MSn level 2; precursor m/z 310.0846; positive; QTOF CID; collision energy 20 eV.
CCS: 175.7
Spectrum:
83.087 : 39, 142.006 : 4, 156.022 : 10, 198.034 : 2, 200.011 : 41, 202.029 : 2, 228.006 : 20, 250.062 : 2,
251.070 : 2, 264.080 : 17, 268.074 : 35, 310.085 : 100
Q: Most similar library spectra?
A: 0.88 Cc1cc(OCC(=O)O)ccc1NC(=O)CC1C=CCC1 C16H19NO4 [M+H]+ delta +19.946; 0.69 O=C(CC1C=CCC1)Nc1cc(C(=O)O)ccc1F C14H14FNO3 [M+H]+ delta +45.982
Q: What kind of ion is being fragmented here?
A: [M+H]+
Q: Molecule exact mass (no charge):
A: 309.0768
Q: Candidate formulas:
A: C15H16ClNO4 (+1.7 ppm), C16H12ClN5 (-2.6 ppm), C9H8F5N7 (+3.8 ppm), C8H18F2NO7P (-5.1 ppm), C9H14F2N5O3P (-9.4 ppm); 56 CHNOPSFCl formulas within 10 ppm
Q: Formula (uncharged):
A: C15H16ClNO4
Q: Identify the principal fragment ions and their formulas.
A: 268.074 C13H15ClNO3+, 200.011 C8H7ClNO3+, 83.087 C6H11+
Q: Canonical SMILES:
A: O=C(O)COc1ccc(NC(=O)CC2C=CCC2)cc1Cl
